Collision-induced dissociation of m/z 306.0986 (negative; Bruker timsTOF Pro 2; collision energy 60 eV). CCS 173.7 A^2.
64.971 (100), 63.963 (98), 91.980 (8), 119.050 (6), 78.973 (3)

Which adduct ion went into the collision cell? [M-H]-. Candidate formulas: C14H12F3N5 (+4.5 ppm), C16H18FNO2S (+5.4 ppm), C13H14FN5O3 (-7.1 ppm), C10H21Cl2F2N3O (+9.5 ppm); 37 CHNOPSFCl formulas within 10 ppm. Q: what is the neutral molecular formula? C16H18FNO2S. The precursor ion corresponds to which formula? C16H17FNO2S-. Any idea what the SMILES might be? O=S(=O)(Cc1ccc(F)cc1)NCCCc1ccccc1.
